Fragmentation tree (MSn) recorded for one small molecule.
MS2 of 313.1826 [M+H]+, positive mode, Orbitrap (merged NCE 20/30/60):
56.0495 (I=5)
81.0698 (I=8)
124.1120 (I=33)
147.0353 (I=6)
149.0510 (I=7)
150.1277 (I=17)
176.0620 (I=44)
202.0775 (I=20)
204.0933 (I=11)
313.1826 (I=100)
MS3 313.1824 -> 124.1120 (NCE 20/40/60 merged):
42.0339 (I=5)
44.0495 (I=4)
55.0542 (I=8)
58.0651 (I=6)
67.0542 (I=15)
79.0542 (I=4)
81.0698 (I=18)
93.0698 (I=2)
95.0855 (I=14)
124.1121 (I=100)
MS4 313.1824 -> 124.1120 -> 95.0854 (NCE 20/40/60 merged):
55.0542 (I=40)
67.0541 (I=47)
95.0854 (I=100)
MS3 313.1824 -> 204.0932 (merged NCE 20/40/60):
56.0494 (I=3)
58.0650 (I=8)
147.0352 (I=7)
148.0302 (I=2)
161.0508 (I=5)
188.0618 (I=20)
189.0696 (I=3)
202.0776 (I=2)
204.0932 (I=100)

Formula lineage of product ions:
C18H22FN4+ -(C10H8FN3)-> C8H14N+ -(CH3N)-> C7H11+
C18H22FN4+ -(C7H11N)-> C11H11FN3+
FORMULA	C18H21FN4
SMILES	Fc1ccc2ncnc(N3CC(N4CC5CCCC5C4)C3)c2c1
